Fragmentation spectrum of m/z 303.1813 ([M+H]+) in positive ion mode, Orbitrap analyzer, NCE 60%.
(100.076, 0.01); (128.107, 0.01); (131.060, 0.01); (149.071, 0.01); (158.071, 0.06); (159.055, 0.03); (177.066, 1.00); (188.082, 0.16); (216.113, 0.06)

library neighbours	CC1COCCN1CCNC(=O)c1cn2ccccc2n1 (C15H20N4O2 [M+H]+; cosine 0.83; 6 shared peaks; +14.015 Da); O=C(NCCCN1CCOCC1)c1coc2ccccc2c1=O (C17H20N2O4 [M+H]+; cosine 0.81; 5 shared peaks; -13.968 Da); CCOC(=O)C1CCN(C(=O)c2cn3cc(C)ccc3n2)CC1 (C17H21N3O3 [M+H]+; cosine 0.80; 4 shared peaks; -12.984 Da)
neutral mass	302.1743
formula	C16H22N4O2
fragments	216.113 C12H14N3O+, 188.082 C10H10N3O+, 158.071 C9H8N3+
neutral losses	C4H9NO (morpholine) to 216.113
smiles	Cc1ccn2cc(C(=O)NCCCN3CCOCC3)nc2c1
